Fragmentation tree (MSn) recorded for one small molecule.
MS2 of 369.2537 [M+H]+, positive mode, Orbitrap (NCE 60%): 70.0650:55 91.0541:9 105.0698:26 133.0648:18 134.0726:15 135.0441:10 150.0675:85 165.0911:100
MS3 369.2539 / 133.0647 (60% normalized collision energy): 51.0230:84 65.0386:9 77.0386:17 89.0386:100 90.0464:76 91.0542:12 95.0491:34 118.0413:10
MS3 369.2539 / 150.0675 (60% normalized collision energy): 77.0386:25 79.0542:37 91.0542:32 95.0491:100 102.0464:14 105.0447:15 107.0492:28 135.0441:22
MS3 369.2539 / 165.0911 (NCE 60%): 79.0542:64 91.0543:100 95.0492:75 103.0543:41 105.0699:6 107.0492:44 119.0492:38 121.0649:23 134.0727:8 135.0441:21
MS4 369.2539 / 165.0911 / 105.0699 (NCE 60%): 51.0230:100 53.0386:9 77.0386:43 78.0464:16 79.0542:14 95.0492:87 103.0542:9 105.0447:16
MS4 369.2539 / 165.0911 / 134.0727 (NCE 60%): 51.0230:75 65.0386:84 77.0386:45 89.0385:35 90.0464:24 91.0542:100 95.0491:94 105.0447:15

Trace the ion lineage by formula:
C23H33N2O2+, minus C14H24N2O gives C9H9O+
C23H33N2O2+, minus C14H23N2 gives C9H10O2+
C23H33N2O2+, minus C13H20N2 gives C10H13O2+, minus C2H4O2 gives C8H9+
C23H33N2O2+, minus C13H20N2 gives C10H13O2+, minus CH3O gives C9H10O+
Q: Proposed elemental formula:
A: C23H32N2O2
Q: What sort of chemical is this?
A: Benzenoids > Benzene and substituted derivatives > Phenylpropylamines
Q: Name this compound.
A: Cutamesine
Q: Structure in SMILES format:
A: COc1ccc(CCN2CCN(CCCc3ccccc3)CC2)cc1OC
